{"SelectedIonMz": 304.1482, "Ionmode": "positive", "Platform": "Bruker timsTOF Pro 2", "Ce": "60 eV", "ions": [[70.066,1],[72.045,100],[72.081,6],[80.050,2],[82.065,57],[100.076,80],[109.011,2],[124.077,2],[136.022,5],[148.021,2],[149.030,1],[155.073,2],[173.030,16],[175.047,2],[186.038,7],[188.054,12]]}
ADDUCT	[M+H]+
FORMULA	C16H21N3OS
SMILES	CN(C)C(=O)CCN1CCCC1c1nc2ccccc2s1
